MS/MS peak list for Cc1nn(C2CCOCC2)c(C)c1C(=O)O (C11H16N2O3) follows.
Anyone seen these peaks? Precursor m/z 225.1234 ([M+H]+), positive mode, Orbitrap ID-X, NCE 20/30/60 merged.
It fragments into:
41.038 0.05, 43.018 0.13, 55.054 0.15, 57.070 0.15, 67.054 0.28, 80.049 0.04, 85.065 0.10, 97.076 0.07, 123.055 0.04, 141.066 0.28, 153.066 0.35, 225.124 1.00
